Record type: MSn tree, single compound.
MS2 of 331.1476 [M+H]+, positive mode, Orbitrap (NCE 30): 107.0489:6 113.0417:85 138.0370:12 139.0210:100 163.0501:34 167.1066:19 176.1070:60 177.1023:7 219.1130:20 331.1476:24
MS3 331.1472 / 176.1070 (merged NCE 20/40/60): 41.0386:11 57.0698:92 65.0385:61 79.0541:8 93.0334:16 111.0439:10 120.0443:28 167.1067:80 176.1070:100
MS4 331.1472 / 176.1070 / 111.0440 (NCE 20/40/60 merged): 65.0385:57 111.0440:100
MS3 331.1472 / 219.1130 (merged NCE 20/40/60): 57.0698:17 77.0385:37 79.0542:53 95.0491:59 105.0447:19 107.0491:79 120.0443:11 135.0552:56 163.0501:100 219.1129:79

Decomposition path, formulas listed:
C18H23N2O2S+, minus C7H9NOS gives C11H14NO+
C18H23N2O2S+, minus C6H8S gives C12H15N2O2+
Formula: C18H22N2O2S
Smiles: CCCCOc1cccc(C=NNC(=O)c2csc(C)c2C)c1
